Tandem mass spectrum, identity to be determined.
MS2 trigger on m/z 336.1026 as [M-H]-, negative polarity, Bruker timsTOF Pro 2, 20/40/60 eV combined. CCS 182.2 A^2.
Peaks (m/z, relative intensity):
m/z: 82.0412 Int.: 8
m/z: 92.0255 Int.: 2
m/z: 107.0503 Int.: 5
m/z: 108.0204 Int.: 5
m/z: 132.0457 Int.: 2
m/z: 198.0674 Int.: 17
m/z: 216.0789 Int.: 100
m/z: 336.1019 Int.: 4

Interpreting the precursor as [M-H]- gives M = 336.1026 + 1.0073, i.e. 337.1099 Da.
Taking C15H19N3O4S from the 67 candidates at 10 ppm (+0.7 ppm error, RDBE 8).
Which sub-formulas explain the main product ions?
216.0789 C11H10N3O2-, loss of C4H8O2S
198.0674 C11H8N3O-, loss of C4H10O3S
108.0204 C4H2N3O-, loss of C11H16O3S
107.0503 C7H7O-, loss of C8H11N3O3S
82.0412 C3H4N3-, loss of C12H14O4S
In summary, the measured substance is CCS(=O)(=O)CCn1ccc(NC(=O)c2ccc(C)cc2O)n1, of composition C15H19N3O4S.
